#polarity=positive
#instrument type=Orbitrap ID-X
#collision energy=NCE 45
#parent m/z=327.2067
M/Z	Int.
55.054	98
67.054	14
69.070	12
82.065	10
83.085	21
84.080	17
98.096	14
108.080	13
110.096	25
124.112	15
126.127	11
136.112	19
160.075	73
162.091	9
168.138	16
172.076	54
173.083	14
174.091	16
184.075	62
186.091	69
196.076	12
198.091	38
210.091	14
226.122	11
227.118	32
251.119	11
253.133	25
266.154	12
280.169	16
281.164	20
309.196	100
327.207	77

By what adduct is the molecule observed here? [M+H]+. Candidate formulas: C20H26N2O2 (0.0 ppm), C17H30ClF3 (+1.9 ppm), C12H30N4O4S (+2.0 ppm), C15H29F3N2S (-2.9 ppm), C15H26F4N2O (+4.0 ppm); 13 CHNOPSFCl formulas within 5 ppm. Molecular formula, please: C20H26N2O2. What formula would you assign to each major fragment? 309.196 C20H25N2O+; 186.091 C12H12NO+; 184.075 C12H10NO+; 160.075 C10H10NO+; 55.054 C4H7+. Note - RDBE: 9. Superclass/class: Alkaloids and derivatives / Cinchona alkaloids. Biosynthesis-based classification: Alkaloids; Tryptophan alkaloids. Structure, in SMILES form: CCC1CN2CCC1CC2C(O)c1ccnc2ccc(OC)cc12. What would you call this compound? hydroquinidine. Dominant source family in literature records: Rubiaceae.
